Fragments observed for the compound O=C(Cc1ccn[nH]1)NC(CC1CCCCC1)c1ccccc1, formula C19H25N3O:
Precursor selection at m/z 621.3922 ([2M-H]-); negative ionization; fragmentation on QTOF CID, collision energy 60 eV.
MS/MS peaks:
81.045 : 417 C4H5N2-
107.025 : 56 C5H3N2O-
122.098 : 25 C8H12N-
190.100 : 23 C10H12N3O-
310.193 : 1000 C19H24N3O-
CCS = 250.0
